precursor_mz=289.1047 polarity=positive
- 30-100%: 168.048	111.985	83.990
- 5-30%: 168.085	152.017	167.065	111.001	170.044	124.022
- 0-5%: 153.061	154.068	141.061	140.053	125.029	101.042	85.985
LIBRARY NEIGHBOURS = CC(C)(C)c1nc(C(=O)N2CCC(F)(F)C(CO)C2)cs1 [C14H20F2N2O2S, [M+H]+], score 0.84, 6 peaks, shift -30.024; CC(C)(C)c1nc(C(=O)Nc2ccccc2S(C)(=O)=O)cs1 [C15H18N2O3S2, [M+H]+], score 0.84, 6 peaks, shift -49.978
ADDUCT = [M+H]+
NEUTRAL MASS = 288.0966
FORMULA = C12H20N2O2S2
FRAGMENTS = 168.048 C8H10NOS+; 167.065 C8H11N2S+; 152.017 C7H6NOS+; 141.061 C7H11NS+; 124.022 C6H6NS+; 111.985 C4H2NOS+; 111.001 C4H3N2S+; 83.990 C3H2NS+
SMILES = CC(CNC(=O)c1csc(C(C)(C)C)n1)S(C)=O
NAME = 2-tert-butyl-N-(2-methanesulfinylpropyl)-1,3-thiazole-4-carboxamide
INSTRUMENT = Bruker timsTOF Pro 2
COLLISION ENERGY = 60 eV
CCS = 167.8
